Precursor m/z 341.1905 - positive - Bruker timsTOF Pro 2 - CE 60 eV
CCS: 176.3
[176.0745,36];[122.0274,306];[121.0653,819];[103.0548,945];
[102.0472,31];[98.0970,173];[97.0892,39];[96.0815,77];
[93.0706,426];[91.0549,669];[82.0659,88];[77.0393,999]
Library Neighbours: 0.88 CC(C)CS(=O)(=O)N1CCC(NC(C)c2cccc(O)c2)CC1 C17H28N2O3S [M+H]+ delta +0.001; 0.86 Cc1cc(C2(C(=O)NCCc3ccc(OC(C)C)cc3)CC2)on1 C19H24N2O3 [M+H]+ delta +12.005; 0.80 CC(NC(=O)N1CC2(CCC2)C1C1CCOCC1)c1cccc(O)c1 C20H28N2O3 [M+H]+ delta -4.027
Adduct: [M+H]+
Candidate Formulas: C22H25FO2 (-1.9 ppm), C17H28N2O3S (+3.4 ppm), C14H32N2O3S2 (-6.5 ppm), C10H25FN8O2S (+7.9 ppm), C22H28OS (-8.4 ppm); 39 CHNOPSFCl formulas within 10 ppm
Formula: C17H28N2O3S
Fragments: 122.0274 C3H8NO2S+, 121.0653 C8H9O+, 103.0548 C8H7+, 98.0970 C6H12N+, 93.0706 C7H9+, 91.0549 C7H7+, 82.0659 C5H8N+, 77.0393 C6H5+
Diagnostic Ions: 91.0549 = benzyl/tropylium, 77.0393 = phenyl
Smiles: Oc1cccc(C(C)N(CC)CC2CCCN(S(C)(=O)=O)C2)c1
